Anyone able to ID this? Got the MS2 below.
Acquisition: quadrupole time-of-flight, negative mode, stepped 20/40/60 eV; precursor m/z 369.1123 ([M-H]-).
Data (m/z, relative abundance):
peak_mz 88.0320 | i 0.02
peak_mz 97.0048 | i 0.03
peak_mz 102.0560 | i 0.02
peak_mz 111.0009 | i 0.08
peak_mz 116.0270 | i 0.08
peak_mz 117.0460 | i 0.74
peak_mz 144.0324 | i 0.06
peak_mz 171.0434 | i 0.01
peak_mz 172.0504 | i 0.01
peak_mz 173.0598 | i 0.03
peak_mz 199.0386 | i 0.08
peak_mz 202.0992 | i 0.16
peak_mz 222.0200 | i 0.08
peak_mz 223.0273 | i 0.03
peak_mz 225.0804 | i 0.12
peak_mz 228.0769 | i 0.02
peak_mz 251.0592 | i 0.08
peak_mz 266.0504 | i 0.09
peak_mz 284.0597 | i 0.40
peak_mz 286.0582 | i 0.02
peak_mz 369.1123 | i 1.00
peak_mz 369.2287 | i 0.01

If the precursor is [M-H]-, then M = 369.1123 + 1.0073 = 370.1196 Da.
Mass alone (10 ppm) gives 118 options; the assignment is C19H19ClN4O2, error -0.2 ppm, RDBE 12.
Observed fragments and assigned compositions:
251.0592 C12H12ClN2O2-, loss of C7H6N2
225.0804 C11H14ClN2O-, loss of C8H4N2O
222.0200 C10H7ClN2O2-, loss of C9H11N2
202.0992 C11H12N3O-, loss of C8H6ClNO
117.0460 C7H5N2-, loss of C12H13ClN2O2
111.0009 C6H4Cl-, loss of C13H14N4O2
Cleavage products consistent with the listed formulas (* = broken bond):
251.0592 *C(=O)N(CC)CC(=O)NCc1ccc(Cl)cc1
225.0804 *N(CC)CC(=O)NCc1ccc(Cl)cc1
222.0200 *C(=O)N(*)CC(=O)NCc1ccc(Cl)cc1
202.0992 *CN(CC)C(=O)c1n[nH]c2ccccc12
The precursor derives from N-[(4-chlorophenyl)methyl]-2-[N-ethyl-1-(1H-indazol-3-yl)formamido]acetamide (C19H19ClN4O2), SMILES Clc1ccc(CNC(=O)CN(CC)C(=O)c2n[nH]c3ccccc23)cc1.
